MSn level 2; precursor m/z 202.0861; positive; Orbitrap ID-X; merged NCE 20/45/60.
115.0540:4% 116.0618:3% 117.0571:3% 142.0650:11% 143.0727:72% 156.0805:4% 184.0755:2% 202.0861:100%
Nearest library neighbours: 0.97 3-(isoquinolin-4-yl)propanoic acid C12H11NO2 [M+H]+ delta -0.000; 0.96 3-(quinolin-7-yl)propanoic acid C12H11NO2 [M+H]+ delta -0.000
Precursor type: [M+H]+
What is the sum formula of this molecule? C12H11NO2
Which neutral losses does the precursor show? CH2O2 (formic acid (or H2O + CO)) to 156.0805, C2H4O2 (acetic acid) to 142.0650
Structure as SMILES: O=C(O)CCc1cnc2ccccc2c1
Which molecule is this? 3-(QUINOLIN-3-YL)PROPANOIC ACID
